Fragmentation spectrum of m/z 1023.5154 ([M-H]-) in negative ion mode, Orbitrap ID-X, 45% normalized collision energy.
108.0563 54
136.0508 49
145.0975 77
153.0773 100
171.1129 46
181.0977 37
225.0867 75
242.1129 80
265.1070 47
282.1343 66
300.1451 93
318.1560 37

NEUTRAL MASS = 1024.5243
FORMULA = C50H68N14O10
PRECURSOR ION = C50H67N14O10-
CLASS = Carboxylic acids and derivatives / Amino acids, peptides, and analogues
SMILES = CCCCC(NC(C)=O)C(=O)NC1CC(=O)NCCCCC(C(=O)O)NC(=O)C(Cc2c[nH]c3ccccc23)NC(=O)C(CCCN=C(N)N)NC(=O)C(Cc2ccccc2)NC(=O)C(Cc2cnc[nH]2)NC1=O
NAME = Bremelanotide
